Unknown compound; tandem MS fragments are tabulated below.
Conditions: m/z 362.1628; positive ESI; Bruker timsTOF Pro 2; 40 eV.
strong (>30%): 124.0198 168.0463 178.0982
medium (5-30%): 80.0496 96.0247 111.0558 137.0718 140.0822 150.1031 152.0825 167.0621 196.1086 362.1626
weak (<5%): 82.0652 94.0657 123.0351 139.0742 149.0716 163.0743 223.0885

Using [M+H]+, the arithmetic 362.1628 - 1.0073 gives 361.1555 Da for M.
Of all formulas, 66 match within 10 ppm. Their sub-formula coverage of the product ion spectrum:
C17H20FN5O3 +1.4 ppm, 100%
C14H21F2N5O4 -1.8 ppm, 100%
C17H23N5O2S -4.8 ppm, 100%
C17H20FN5O3 and C14H21F2N5O4 explain the fragments about equally well. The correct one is C17H20FN5O3 (+1.4 ppm, RDBE 10).
Candidate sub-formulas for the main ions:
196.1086 C9H14N3O2+, loss of C8H7FN2O
168.0463 C8H7FNO2+, loss of C9H14N4O
124.0198 C6H3FNO+, loss of C11H18N4O2
111.0558 C5H7N2O+, loss of C12H14FN3O2
80.0496 C5H6N+, loss of C12H15FN4O3
Portions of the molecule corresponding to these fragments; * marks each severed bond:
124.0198 *C(=O)c1ccncc1F
111.0558 *c1nccn(C)c1=O
80.0496 *c1ccncc1*
These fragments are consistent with 3-({[4-(3-fluoropyridine-4-carbonyl)morpholin-2-yl]methyl}(methyl)amino)-1-methyl-1,2-dihydropyrazin-2-one, C17H20FN5O3 (CN(CC1CN(C(=O)c2ccncc2F)CCO1)c1nccn(C)c1=O).
Isomers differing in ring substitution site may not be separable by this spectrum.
